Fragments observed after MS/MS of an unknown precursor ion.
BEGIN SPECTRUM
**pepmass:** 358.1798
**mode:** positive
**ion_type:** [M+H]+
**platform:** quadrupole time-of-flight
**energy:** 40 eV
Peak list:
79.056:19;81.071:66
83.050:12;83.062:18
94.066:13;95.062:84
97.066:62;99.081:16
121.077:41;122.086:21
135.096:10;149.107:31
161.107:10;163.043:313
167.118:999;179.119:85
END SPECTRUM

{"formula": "C16H27N3O4S", "smiles": "c1cc(C2OCCCC2CNS(=O)(=O)CC2CCOCC2)n(C)n1"}
